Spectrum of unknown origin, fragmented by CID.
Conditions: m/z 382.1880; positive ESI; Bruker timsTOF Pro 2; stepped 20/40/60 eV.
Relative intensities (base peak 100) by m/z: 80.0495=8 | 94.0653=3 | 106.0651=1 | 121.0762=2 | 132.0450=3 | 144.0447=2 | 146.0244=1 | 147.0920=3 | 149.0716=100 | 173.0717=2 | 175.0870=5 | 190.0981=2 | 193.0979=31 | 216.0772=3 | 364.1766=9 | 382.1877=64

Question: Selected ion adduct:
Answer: [M+H]+
Question: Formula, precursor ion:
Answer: C20H24N5O3+
Question: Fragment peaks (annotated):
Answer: 364.1766 C20H22N5O2+; 216.0772 C11H10N3O2+; 193.0979 C10H13N2O2+; 175.0870 C10H11N2O+; 149.0716 C8H9N2O+
Question: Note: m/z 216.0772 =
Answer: C11H10N3O2+
Question: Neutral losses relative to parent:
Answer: H2O (water) to 364.1766
Question: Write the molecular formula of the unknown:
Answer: C20H23N5O3
Question: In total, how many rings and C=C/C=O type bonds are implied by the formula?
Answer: 12
Question: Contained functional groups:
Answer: amide; benzene ring; pyrazole; pyrimidine
Question: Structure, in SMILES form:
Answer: CC1Cc2c(nn(C)c2C(=O)NCc2nc3ccccc3c(=O)n2C)C(C)O1
